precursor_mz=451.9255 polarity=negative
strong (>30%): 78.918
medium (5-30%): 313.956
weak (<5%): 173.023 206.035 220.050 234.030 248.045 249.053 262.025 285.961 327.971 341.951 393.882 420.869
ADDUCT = [M-H]-
FORMULA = C16H13Br2N3O3
FRAGMENTS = 393.882 C13H6Br2N3O2-, 78.918 Br-
RDBE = 11
GROUPS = phenol; methoxy; aniline nitrogen; benzene ring; pyrimidine; aryl bromide
NAME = WHI-P97
SMILES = n1cnc2cc(OC)c(OC)cc2c1Nc1cc(Br)c(O)c(Br)c1
INSTRUMENT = Orbitrap ID-X
COLLISION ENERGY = NCE 60
